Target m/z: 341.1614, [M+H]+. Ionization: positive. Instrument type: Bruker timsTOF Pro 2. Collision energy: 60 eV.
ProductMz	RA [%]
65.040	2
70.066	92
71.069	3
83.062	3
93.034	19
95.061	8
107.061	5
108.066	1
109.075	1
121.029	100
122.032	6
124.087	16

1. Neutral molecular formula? C18H20N4O3
2. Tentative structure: Cc1nccc(CNC(=O)C2CCCN2C(=O)c2ccccc2O)n1
